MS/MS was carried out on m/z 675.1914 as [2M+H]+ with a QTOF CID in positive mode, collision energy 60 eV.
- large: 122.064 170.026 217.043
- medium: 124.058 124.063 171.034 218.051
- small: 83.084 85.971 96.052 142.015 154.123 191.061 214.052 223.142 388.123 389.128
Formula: C15H19N3O2S2. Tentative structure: Cc1nc(NC(=O)NC(C)CS(C)=O)sc1-c1ccccc1.
